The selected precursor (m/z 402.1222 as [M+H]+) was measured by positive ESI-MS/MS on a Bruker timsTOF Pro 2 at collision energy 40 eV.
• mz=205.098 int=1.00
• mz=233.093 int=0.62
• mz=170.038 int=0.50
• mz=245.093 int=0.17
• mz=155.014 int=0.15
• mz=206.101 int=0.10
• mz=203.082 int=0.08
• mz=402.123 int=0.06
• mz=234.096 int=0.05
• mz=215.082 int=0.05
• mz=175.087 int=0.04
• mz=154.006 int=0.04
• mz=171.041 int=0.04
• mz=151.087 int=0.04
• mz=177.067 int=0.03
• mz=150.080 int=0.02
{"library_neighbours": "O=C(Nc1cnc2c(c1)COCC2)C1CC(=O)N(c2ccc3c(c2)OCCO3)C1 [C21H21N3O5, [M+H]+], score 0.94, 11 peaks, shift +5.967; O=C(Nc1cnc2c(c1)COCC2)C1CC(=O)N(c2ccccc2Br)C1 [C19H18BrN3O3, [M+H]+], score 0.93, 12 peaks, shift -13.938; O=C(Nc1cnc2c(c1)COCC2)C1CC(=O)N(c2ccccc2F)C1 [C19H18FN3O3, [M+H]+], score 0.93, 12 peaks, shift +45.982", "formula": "C20H20ClN3O4", "precursor_ion": "C20H21ClN3O4+", "fragments": "245.093 C13H13N2O3+, 215.082 C12H11N2O2+, 205.098 C11H13N2O2+, 203.082 C11H11N2O2+, 170.038 C8H9ClNO+", "name": "1-(5-chloro-2-methoxyphenyl)-5-oxo-N-{5H,7H,8H-pyrano[4,3-b]pyridin-3-yl}pyrrolidine-3-carboxamide", "smiles": "COc1ccc(Cl)cc1N1CC(C(=O)Nc2cnc3c(c2)COCC3)CC1=O"}
